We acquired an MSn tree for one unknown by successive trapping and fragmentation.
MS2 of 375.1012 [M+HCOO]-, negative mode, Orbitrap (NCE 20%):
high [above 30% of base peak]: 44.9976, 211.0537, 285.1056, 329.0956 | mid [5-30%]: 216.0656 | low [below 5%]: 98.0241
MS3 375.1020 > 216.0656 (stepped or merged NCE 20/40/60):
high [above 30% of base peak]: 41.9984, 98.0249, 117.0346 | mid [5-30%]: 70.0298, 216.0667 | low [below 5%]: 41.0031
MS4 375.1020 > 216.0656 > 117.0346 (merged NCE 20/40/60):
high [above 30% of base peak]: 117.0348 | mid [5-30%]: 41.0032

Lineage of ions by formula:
C18H19N2O5S- -(C6H9NO2S)-> C12H10NO3- -(C4H5NO2)-> C8H5O-
FORMULA: C17H18N2O3S
SMILES: OC(C)(CNC(=O)NCc1cccs1)c1cc2ccccc2o1
